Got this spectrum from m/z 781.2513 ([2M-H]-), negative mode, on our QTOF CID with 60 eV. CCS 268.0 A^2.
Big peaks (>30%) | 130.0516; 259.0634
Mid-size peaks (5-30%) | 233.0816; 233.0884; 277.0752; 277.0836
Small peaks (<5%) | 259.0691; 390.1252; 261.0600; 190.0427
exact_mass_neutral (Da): 391.1299. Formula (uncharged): C19H22ClN3O4. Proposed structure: Cc1ccc(-n2nc(C)c(CC(=O)N3CCOCC3C(=O)O)c2C)cc1Cl.
